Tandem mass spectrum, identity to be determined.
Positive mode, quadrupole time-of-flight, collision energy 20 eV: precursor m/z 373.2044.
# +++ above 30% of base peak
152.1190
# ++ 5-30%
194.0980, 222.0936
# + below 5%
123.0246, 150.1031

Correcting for [M+H]+, the parent compound comes out at 373.2044 - 1.0073 = 372.1971 Da.
Taking C20H25FN4O2 from the 63 candidates at 10 ppm (+2.6 ppm error, RDBE 10).
Assign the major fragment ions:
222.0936 C12H13FNO2+, loss of C8H13N3
194.0980 C11H13FNO+, loss of C9H13N3O
Possible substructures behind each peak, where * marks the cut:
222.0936 *C(=O)C(NC(=O)c1ccccc1F)C(C)C
194.0980 *C(NC(=O)c1ccccc1F)C(C)C
The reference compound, CC(C)C(NC(=O)c1ccccc1F)C(=O)N1CCC(c2ccn[nH]2)CC1, has the formula C20H25FN4O2.
